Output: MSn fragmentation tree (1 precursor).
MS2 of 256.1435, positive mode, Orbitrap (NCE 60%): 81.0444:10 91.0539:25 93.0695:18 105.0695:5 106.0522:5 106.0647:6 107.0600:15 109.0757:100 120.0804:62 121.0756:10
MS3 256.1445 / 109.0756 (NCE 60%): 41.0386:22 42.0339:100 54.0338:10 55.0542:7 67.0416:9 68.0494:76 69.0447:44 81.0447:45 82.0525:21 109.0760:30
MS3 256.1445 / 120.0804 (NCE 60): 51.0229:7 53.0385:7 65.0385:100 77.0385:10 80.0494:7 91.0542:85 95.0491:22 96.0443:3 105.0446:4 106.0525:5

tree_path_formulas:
C15H18N3O+, minus C9H9NO gives C6H9N2+
C15H18N3O+, minus C7H8N2O gives C8H10N+
Adduct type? [M+H]+
What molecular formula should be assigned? C15H17N3O
Top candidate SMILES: Cc1ccccc1NC(=O)Cn1ccnc1C1CC1
Q: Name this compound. 2-(2-cyclopropyl-1H-imidazol-1-yl)-N-(2-methylphenyl)acetamide
